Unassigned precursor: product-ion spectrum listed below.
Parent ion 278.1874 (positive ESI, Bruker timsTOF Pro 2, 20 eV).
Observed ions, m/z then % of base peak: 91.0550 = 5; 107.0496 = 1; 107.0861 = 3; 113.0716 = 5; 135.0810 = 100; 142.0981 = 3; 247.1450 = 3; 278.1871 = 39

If [M+H]+ is correct, the neutral compound is 278.1874 - 1.0073 = 277.1801 Da.
Tolerance 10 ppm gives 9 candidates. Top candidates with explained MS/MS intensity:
C12H24FN3O3 -0.2 ppm, 9%
C8H23N9S +1.5 ppm, 8%
C15H23N3O2 +4.0 ppm, 100%
C10H24ClN7 +7.0 ppm, 89%
C8H20FN9O +9.5 ppm, 95%
Result: C15H23N3O2 explains the most MS/MS signal at +4.0 ppm, RDBE 6.
Identify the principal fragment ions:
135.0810 C9H11O+, loss of C6H13N3O
113.0716 C5H9N2O+, loss of C10H15NO
107.0861 C8H11+, loss of C7H13N3O2
91.0550 C7H7+, loss of C8H17N3O2; benzyl/tropylium
Interpreted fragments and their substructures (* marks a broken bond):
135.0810 *Cc1ccccc1OCC
113.0716 *CCN1CCNC1=O
91.0550 *Cc1ccccc1*
Match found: C15H23N3O2 / CCOc1ccccc1CN(C)CCN1CCNC1=O
